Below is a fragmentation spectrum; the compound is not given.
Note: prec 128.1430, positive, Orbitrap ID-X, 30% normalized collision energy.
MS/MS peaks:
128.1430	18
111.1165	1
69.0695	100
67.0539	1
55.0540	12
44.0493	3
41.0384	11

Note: [M+H-H2O]+ assumed; M = 128.1430 + 17.0033 = 145.1463 Da.
Formula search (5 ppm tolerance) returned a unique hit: C8H19NO [-2.6 ppm; RDBE 0].
Observed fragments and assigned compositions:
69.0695 C5H9+, loss of C3H9N
55.0540 C4H7+, loss of C4H11N
44.0493 C2H6N+, loss of C6H12
41.0384 C3H5+, loss of C5H13N
Superclass/class: Alcohols and polyols
Pretty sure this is CC(N)CCCC(C)(C)O - formula checks out as C8H19NO.
